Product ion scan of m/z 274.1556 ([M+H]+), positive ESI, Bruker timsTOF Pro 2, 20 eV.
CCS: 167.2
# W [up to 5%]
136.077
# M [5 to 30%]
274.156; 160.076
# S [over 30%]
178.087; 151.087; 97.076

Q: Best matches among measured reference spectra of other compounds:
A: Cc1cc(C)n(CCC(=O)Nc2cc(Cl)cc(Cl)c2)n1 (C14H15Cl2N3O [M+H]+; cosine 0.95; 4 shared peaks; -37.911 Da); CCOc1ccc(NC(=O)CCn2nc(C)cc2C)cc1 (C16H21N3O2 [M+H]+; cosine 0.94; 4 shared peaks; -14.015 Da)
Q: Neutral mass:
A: 273.1477
Q: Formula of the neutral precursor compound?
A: C15H19N3O2
Q: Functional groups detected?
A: amide, methoxy, benzene ring, pyrazole
Q: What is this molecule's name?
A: 3-(3,5-dimethyl-1H-pyrazol-1-yl)-N-(4-methoxyphenyl)propanamide
Q: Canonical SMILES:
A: COc1ccc(NC(=O)CCn2nc(C)cc2C)cc1
